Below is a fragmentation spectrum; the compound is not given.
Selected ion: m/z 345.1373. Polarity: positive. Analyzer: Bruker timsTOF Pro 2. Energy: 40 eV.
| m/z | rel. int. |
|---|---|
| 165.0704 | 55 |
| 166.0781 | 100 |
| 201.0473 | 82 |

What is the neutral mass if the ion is [M+H]+? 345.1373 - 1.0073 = 344.1300 Da.
formula_candidates=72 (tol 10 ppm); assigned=C19H21ClN2O2; error=+2.5 ppm; rdbe=10
Sub-formulas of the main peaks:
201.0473 C13H10Cl+, loss of C6H12N2O2
166.0781 C13H10+, loss of C6H12ClN2O2
165.0704 C13H9+, loss of C6H13ClN2O2
Q: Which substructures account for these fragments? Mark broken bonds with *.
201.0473 *C(c1ccccc1)c1ccccc1Cl
166.0781 *c1ccccc1C(*)c1ccccc1
165.0704 *c1ccccc1C(*)c1ccccc1
Structure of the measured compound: 2-{4-[(2-chlorophenyl)(phenyl)methyl]piperazin-1-yl}acetic acid, C19H21ClN2O2, O=C(O)CN1CCN(C(c2ccccc2)c2ccccc2Cl)CC1.
